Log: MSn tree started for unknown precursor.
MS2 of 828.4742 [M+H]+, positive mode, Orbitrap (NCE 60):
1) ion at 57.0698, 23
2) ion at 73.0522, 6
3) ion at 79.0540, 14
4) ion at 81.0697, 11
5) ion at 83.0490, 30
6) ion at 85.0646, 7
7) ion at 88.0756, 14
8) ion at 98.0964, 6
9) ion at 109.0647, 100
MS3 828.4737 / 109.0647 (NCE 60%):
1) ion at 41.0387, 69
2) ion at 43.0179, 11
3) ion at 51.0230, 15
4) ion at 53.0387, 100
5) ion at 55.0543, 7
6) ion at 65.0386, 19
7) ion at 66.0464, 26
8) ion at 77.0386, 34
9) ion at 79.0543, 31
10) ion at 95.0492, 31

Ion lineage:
C42H70NO15+, minus C35H61NO14 gives C7H9O+
Provide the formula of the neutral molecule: C42H69NO15. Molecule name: josamycin. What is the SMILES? COC1C(OC(C)=O)CC(=O)OC(C)CC=CC=CC(O)C(C)CC(CC=O)C1OC1OC(C)C(OC2CC(C)(O)C(OC(=O)CC(C)C)C(C)O2)C(N(C)C)C1O.
